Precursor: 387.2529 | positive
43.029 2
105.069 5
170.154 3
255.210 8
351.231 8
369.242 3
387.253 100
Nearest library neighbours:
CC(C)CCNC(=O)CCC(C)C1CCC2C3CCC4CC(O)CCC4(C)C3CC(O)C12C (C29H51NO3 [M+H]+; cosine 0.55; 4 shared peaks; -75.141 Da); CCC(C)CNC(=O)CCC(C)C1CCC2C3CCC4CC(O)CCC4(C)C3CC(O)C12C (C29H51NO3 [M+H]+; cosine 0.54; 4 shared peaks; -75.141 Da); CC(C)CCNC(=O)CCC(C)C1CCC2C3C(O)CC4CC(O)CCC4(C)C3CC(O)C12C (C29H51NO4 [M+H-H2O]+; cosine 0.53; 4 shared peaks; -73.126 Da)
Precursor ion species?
[M+H]+
Candidate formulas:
C24H34O4 (-0.2 ppm), C22H36F2OS (+0.3 ppm), C14H32F2N6O4 (+0.8 ppm), C19H35ClN4O2 (+2.0 ppm), C19H34F4O3 (+3.1 ppm); 20 CHNOPSFCl formulas within 5 ppm
Proposed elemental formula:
C24H34O4
Label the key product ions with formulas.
351.231 C24H31O2+, 255.210 C19H27+, 105.069 C8H9+
Neutral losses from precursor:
H4O2 (two waters) to 351.231
How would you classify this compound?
Steroids and steroid derivatives / Steroid lactones
What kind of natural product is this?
Terpenoids; Steroids
Key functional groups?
alcohol, steroid-type tetracycle
Name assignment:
bufalin
Give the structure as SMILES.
CC12CCC(O)CC1CCC1C2CCC2(C)C(c3ccc(=O)oc3)CCC12O
What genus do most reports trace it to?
Bufo
Which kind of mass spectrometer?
Orbitrap ID-X
Collision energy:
NCE 20
